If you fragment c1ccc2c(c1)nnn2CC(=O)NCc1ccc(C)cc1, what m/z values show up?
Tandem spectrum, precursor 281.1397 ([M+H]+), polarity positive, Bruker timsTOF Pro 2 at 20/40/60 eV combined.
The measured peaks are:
       mz      Int.       ion
-----------------------------
  77.0386       131     C6H5+
  79.0543       106     C6H7+
  91.0546        24     C7H7+
  93.0701        25     C7H9+
 103.0546        82     C8H7+
 105.0704      1000     C8H9+
 120.0561        61   C6H6N3+
 121.0651        86
 162.0919        33 C10H12NO+
 281.1401       465 C16H17N4O+
Collision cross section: 171.5
